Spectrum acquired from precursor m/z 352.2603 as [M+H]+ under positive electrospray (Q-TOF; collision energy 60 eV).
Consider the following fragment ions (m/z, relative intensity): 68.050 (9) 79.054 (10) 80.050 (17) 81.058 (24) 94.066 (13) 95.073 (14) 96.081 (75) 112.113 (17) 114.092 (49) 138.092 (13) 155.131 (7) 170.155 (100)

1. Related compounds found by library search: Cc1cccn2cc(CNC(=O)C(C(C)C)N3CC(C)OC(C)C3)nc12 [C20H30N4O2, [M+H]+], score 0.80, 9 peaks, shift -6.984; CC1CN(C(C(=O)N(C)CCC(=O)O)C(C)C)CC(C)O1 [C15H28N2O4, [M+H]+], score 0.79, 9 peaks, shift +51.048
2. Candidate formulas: C16H34FN3O4 (-0.9 ppm), C19H33N3O3 (+2.4 ppm), C16H37N3O3S (-7.2 ppm), C24H33NO (-9.1 ppm); 17 CHNOPSFCl formulas within 10 ppm
3. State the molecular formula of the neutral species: C19H33N3O3
4. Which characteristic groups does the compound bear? amide, tertiary amine, morpholine
5. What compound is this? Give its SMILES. c1(C)noc(C)c1C(CC)NC(=O)C(C(C)C)N1CC(C)OC(C)C1
